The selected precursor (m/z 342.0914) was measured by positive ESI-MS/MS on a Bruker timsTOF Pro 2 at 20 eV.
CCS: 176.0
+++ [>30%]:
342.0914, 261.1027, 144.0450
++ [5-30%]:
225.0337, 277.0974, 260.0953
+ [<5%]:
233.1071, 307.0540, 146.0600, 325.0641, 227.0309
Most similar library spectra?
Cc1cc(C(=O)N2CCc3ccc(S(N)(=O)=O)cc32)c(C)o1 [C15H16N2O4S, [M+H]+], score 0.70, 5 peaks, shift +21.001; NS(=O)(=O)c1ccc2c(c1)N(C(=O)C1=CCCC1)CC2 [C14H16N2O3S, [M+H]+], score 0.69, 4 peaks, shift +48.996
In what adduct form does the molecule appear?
[M+H]+
Give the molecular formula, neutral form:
C17H15N3O3S
MS2 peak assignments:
261.1027 C17H13N2O+, 260.0953 C17H12N2O+, 233.1071 C16H13N2+, 144.0450 C9H6NO+
Calc. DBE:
12
List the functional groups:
amide; sulfonamide; benzene ring; pyridine
What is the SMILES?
NS(=O)(=O)c1ccc2c(c1)N(C(=O)c1cc3ccccn3c1)CC2
